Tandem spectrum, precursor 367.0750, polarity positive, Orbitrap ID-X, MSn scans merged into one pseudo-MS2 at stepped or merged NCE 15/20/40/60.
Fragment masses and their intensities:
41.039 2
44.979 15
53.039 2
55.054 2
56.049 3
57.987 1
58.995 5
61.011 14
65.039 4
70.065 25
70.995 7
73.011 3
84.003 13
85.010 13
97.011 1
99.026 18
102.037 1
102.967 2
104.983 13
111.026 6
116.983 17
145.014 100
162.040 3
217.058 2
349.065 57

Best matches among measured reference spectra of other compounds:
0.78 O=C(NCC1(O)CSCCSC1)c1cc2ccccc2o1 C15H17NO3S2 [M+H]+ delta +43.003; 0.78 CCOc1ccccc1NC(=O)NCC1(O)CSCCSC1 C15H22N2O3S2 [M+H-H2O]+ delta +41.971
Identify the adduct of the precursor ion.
[M+H]+
Computed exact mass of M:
366.0684
Formula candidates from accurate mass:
C9H18ClF3N6S2 (+0.6 ppm), C14H17F3N2O2S2 (-1.7 ppm), C22H10F4O (+2.6 ppm); 80 CHNOPSFCl formulas within 5 ppm
Based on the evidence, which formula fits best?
C14H17F3N2O2S2
MS2 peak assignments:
349.065 C14H16F3N2OS2+, 145.014 C6H9S2+, 70.065 C4H8N+
Give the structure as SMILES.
S1CCSCC(O)(CNC(=O)Nc2ccc(C(F)(F)F)cc2)C1
